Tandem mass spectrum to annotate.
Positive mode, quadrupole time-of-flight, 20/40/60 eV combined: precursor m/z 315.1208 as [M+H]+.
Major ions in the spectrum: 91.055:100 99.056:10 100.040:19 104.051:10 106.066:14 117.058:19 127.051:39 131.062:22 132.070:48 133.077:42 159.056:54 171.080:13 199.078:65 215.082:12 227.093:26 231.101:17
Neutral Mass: 314.1127
Precursor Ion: C14H15N6O3+
Fragments: 159.056 C9H7N2O+; 133.077 C8H9N2+; 132.070 C8H8N2+; 131.062 C8H7N2+; 91.055 C7H7+
Diagnostic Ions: 91.055 = benzyl/tropylium
Formula: C14H14N6O3
Rdbe: 11
Groups: ester, methoxy, benzene ring
Smiles: COC(=O)Cc1nnn(Cc2nc(Cc3ccccc3)no2)n1
